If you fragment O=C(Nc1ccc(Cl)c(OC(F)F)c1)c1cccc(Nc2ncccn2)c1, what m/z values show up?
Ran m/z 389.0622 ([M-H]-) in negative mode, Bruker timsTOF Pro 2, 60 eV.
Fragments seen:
* 167.986 [1000] [C7H3ClNO2-]
* 113.999 [285]
* 149.976 [264] [C7HClNO-]
* 94.041 [253] [C4H4N3-]
* 132.008 [131] [C7H2NO2-]
* 166.977 [64]
* 244.041 [45]
* 76.019 [41]
Collision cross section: 194.4
